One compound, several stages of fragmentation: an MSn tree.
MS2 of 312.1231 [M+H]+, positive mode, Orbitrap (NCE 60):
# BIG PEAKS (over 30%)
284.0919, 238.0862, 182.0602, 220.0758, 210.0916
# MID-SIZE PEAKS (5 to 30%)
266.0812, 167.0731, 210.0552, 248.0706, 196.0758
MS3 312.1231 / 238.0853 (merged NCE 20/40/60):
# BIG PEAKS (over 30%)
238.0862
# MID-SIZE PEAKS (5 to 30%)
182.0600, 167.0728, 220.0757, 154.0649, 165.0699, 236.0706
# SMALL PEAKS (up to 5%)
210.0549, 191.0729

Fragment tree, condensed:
C18H18NO4+, minus C3H6O2 gives C15H12NO2+
1. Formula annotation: C18H17NO4
2. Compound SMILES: CCOC(=O)c1cc2c(n(-c3ccccc3)c1=O)CCCC2=O
3. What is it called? ethyl 2,5-dioxo-1-phenyl-1,2,5,6,7,8-hexahydro-3-quinolinecarboxylate
